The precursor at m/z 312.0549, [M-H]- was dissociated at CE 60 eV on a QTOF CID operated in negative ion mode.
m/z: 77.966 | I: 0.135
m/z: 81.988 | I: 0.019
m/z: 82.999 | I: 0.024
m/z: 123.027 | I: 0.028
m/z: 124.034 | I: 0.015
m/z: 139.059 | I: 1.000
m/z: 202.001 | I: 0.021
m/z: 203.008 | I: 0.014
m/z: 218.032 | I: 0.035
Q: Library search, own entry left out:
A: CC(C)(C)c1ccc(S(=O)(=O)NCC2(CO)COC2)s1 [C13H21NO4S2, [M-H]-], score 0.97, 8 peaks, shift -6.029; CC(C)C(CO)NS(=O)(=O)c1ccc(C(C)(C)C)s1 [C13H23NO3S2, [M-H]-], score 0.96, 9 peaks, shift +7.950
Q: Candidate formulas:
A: C11H17F2NO3S2 (+1.2 ppm), C14H17ClNO3P (-4.1 ppm), C12H5F2N9 (-4.5 ppm); 64 CHNOPSFCl formulas within 10 ppm
Q: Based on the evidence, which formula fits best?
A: C11H17F2NO3S2
Q: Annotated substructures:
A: alcohol, sulfonamide, thiophene
Q: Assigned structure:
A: CC(C)(C)c1ccc(S(=O)(=O)NCC(F)(F)CO)s1
